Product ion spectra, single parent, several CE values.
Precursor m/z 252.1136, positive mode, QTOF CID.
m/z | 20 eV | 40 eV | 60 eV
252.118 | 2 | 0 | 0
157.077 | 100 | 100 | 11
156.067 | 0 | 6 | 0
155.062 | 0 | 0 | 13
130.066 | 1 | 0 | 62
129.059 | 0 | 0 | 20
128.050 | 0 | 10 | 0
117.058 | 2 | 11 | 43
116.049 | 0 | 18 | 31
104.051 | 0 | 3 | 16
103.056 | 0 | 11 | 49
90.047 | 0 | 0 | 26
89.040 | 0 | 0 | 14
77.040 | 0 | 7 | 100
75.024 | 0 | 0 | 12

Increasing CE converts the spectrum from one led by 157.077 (C10H9N2+) to one led by 77.040 (C6H5+).
Adduct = [M+H-CH3OH]+
Fragments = 157.077 C10H9N2+, 155.062 C10H7N2+, 130.066 C9H8N+, 129.059 C9H7N+, 103.056 C8H7+, 90.047 C7H6+, 89.040 C7H5+, 77.040 C6H5+
Formula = C16H17N3O2
Smiles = c1(CN(C)C(=O)NC2C3Cc4ccccc4C32)ccon1
Name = rac-3-[(1R,1aS,6aS)-1H,1aH,6H,6aH-cyclopropa[a]inden-1-yl]-1-methyl-1-[(1,2-oxazol-3-yl)methyl]urea
